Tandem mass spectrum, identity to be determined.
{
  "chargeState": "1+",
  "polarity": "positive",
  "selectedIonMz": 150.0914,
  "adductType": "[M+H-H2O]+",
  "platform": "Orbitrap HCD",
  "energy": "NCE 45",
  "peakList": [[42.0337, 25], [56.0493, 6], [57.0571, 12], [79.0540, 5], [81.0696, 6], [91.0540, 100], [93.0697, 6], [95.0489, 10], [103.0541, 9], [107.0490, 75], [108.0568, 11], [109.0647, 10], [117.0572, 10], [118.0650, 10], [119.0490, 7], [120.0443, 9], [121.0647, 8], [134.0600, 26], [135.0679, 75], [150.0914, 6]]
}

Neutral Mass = 167.0946
Precursor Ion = C9H12NO+
Fragments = 135.0679 C8H9NO+, 107.0490 C7H7O+, 91.0540 C7H7+
Diagnostic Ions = 91.0540 = benzyl/tropylium
Formula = C9H13NO2
Rdbe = 4
Class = Benzenoids > Phenols > 1-hydroxy-2-unsubstituted benzenoids
Smiles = CNCC(O)c1ccc(O)cc1
Name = (-)-Synephrine
